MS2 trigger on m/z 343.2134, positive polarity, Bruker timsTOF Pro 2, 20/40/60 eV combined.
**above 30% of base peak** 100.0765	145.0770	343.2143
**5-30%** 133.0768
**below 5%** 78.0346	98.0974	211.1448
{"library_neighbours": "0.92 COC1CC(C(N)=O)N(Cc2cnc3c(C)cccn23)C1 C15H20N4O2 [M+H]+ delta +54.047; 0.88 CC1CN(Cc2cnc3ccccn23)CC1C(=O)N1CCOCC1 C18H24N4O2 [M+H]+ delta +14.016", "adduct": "[M+H]+", "neutral_mass": "342.2056", "formula": "C19H26N4O2", "diagnostic_ions": "100.0765 = methylene-morpholinium", "groups": "amide, tertiary amine, pyridine, piperidine, morpholine, imidazole", "smiles": "Cc1nc2ccccn2c1CN1CCCCC1C(=O)N1CCOCC1", "name": "4-[1-({2-methylimidazo[1,2-a]pyridin-3-yl}methyl)piperidine-2-carbonyl]morpholine"}
